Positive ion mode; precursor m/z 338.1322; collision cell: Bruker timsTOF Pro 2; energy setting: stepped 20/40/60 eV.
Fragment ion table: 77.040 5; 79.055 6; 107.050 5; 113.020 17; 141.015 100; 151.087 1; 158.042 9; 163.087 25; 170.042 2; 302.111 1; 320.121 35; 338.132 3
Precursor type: [M+H]+
Which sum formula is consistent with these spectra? C16H17F2N3O3
Which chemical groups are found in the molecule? amide; alcohol; benzene ring; aryl fluoride
Can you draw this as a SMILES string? Cc1noc(C2CC(O)C(CNC(=O)c3ccc(F)cc3F)C2)n1
Which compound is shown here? 2,4-difluoro-N-{[(1R,2R,4S)-2-hydroxy-4-(3-methyl-1,2,4-oxadiazol-5-yl)cyclopentyl]methyl}benzamide
